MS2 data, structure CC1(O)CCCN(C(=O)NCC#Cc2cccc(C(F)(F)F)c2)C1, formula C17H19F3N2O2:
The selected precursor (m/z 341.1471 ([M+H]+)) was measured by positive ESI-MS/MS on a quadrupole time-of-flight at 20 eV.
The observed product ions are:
> 30 %: 98.097, 124.076, 153.103, 323.137. 5–30 %: 142.086, 341.147. ≤ 5 %: 123.092, 171.113.
